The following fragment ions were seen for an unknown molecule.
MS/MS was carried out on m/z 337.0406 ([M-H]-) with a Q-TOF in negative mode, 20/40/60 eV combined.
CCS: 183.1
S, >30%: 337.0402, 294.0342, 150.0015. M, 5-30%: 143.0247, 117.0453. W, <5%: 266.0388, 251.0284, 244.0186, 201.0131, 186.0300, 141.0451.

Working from [M-H]-: M = 337.0406 + 1.0073 = 338.0479 Da.
Exam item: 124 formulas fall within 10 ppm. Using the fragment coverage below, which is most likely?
C11H13F2N2O6P -0.2 ppm, 100%
C16H10N4O3S +1.5 ppm, 100%
C11H5F3N8O2 -2.6 ppm, 100%
C13H8F6N2O2 -3.3 ppm, 100%
Coverage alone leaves C16H10N4O3S and C11H5F3N8O2 tied. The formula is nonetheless C16H10N4O3S (+1.5 ppm, RDBE 14).
Assigned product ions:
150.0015 C7H4NOS-, loss of C9H5N3O2
117.0453 C7H5N2-, loss of C9H4N2O3S
Fragment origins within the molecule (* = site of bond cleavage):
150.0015 *c1csc(-c2ccoc2)n1
Record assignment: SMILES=O=C(Nc1cccc(-c2nnco2)c1)c1csc(-c2ccoc2)n1; formula=C16H10N4O3S
